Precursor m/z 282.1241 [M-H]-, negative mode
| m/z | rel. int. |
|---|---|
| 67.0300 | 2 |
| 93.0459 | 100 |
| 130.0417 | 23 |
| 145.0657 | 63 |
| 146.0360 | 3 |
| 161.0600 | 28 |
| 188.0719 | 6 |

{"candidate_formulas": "C16H17N3O2 (-2.5 ppm), C7H19FN7O2P (-2.9 ppm), C11H20F3N3S (-5.7 ppm), C8H18FN5O5 (+7.7 ppm); 20 CHNOPSFCl formulas within 10 ppm", "formula": "C16H17N3O2", "precursor_ion": "C16H16N3O2-", "fragments": "188.0719 C11H10NO2-, 161.0600 C10H9O2-, 145.0657 C10H9O-, 93.0459 C5H5N2-", "rdbe": "10", "smiles": "CCc1ccc2occ(C(=O)NC(C)c3cc[nH]n3)c2c1", "instrument": "Bruker timsTOF Pro 2", "collision_energy": "40 eV", "ccs": "169.1"}
